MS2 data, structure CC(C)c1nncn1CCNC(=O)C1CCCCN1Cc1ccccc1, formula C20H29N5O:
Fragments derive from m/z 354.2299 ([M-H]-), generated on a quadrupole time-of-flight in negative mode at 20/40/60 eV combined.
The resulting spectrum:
(94.042 : 13)
(95.048 : 8)
(110.073 : 100)
(354.231 : 30)
CCS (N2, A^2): 194.9
